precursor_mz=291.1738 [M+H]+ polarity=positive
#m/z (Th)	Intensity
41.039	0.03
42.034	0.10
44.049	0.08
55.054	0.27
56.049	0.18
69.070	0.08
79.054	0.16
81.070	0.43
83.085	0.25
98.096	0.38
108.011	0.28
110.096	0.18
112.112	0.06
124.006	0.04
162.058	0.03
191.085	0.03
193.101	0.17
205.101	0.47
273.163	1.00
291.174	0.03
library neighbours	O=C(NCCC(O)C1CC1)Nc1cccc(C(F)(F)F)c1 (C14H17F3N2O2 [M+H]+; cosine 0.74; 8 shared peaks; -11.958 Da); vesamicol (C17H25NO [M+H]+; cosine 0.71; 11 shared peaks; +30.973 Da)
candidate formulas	C13H26N2O3S (+0.4 ppm), C13H23F5O (-1.3 ppm), C16H22F4 (+2.6 ppm); 8 CHNOPSFCl formulas within 5 ppm
formula	C13H26N2O3S
smiles	CC1CCN(S(=O)(=O)N(C)CC2(O)CCCC2)CC1
instrument	Orbitrap ID-X, MSn scans merged into one pseudo-MS2
collision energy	stepped or merged NCE 15/20/40/60
